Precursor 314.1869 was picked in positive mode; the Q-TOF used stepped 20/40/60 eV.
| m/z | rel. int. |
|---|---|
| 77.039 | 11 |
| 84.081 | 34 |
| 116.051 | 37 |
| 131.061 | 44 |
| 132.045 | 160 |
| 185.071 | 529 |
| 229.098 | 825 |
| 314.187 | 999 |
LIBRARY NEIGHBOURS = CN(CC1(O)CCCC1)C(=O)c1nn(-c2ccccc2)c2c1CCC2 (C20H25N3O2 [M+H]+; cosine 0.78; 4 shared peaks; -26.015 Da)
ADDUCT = [M+H]+
CANDIDATE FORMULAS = C12H29Cl2N5 (-1.2 ppm), C18H23N3O2 (+1.9 ppm), C10H27N5O4S (+4.0 ppm), C11H20FN9O (+6.8 ppm), C12H28ClN3O4 (+8.9 ppm); 26 CHNOPSFCl formulas within 10 ppm
FORMULA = C18H23N3O2
PRECURSOR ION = C18H24N3O2+
FRAGMENTS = 229.098 C13H13N2O2+, 185.071 C11H9N2O+, 131.061 C8H7N2+
NEUTRAL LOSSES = C5H11N (piperidine) to 229.098
DIAGNOSTIC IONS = 84.081 = tetrahydropyridinium (piperidine type)
SMILES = C1C(O)CC1c1nc(-c2cccc(CN3CCCCC3)c2)no1
